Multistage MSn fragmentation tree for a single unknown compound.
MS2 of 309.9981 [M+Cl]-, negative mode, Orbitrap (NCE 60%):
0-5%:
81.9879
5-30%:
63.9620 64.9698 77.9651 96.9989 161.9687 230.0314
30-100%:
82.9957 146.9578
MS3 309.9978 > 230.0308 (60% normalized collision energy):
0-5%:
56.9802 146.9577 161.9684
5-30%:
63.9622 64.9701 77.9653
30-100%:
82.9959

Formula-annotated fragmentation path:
C10H13ClNO4S2- -(CHClO2)-> C9H12NO2S2-
Formula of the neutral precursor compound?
C10H13NO4S2
What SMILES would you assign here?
S(=O)(=O)(c1cccs1)N1CCC(C(=O)O)CC1
